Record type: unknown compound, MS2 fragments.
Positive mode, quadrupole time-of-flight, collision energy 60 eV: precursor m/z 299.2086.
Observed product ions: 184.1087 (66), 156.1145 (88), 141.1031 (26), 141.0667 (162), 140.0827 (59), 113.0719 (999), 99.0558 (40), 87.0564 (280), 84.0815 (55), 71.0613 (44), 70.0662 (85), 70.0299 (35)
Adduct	[M+H]+
Formula	C14H26N4O3
Rdbe	4
Groups	lactam; tertiary amine; urea; piperazine; morpholine
Smiles	CC1C(=O)NCCN1C(=O)NCCN1CCOC(C)(C)C1
